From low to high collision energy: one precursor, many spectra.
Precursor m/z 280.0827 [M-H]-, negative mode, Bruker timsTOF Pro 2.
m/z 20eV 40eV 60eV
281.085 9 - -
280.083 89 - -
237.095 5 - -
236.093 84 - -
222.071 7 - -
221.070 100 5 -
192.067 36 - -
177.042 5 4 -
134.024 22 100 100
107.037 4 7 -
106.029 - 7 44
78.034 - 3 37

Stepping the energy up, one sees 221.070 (C11H11NO4-) lose its lead to 134.024 (C7H4NO2-).
fragments: 236.093 C12H14NO4-; 221.070 C11H11NO4-; 192.067 C10H10NO3-; 134.024 C7H4NO2-; 106.029 C6H4NO-
formula: C13H15NO6
smiles: COc1ccc(NC(=O)C2COCCO2)c(C(=O)O)c1
name: 2-(1,4-dioxane-2-amido)-5-methoxybenzoic acid
